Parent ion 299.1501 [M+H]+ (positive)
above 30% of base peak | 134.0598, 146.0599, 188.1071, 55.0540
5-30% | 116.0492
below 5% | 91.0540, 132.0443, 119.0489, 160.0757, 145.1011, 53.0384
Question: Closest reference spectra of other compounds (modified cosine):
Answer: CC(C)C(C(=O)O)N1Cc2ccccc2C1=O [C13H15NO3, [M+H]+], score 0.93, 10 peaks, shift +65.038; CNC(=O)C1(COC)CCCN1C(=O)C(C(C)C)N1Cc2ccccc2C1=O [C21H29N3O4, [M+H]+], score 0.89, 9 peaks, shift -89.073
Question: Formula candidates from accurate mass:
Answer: C16H18N4O2 (-0.5 ppm), C8H22N6O4S (+1.7 ppm), C11H21F3N4S (-3.6 ppm); 16 CHNOPSFCl formulas within 5 ppm
Question: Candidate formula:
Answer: C16H18N4O2
Question: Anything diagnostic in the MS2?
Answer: 91.0540 = benzyl/tropylium
Question: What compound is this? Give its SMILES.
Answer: CC(C)C(C(=O)Nc1cn[nH]c1)N1Cc2ccccc2C1=O
Question: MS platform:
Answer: Orbitrap ID-X
Question: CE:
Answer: NCE 60%
